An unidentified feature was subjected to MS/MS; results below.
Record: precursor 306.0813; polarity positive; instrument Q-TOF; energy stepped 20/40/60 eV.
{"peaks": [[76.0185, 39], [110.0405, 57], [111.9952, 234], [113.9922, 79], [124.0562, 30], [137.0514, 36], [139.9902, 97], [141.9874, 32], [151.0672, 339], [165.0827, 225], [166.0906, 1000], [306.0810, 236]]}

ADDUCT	[M+H]+
FORMULA	C15H13ClFN3O
SMILES	CN1CCN(C(=O)c2ccc(Cl)cn2)c2ccc(F)cc21
